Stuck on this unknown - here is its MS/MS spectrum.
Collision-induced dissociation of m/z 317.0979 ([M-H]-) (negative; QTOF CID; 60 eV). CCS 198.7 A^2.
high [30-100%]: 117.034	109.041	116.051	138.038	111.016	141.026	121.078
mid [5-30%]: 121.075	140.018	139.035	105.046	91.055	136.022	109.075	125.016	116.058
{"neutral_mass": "318.1038", "precursor_ion": "C16H17N2O3S-", "fragments": "140.018 C6H6NOS-, 138.038 C7H8NS-, 117.034 C8H5O-, 116.051 C8H6N-, 111.016 C5H5NS-", "formula": "C16H18N2O3S", "rdbe": "9", "groups": "carboxylic acid; amide; benzene ring; thiazole", "smiles": "CCc1nc(C(C)NC(=O)Cc2ccc(C(=O)O)cc2)cs1"}
